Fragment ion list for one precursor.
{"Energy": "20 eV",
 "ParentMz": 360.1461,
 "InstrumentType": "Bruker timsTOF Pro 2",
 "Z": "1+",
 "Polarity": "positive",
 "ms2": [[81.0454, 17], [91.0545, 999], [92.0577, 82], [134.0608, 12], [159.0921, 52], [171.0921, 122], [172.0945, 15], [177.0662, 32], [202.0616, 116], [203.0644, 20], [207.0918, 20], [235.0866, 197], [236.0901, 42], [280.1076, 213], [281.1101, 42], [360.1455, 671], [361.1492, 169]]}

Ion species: [M+H]+
Which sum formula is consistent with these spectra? C20H17N5O2
What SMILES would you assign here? O=C(NCc1ccc(Cn2ccnc2)cc1)c1cc(-c2ccccn2)no1
